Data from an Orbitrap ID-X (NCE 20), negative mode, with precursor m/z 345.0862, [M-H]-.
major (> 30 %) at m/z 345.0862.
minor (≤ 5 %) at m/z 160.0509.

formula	C15H15ClN6O2
fragments	160.0509 C8H6N3O-
smiles	CCn1cc(Cl)c(C(=O)N2CCc3nc4cc[nH]n4c(=O)c3C2)n1
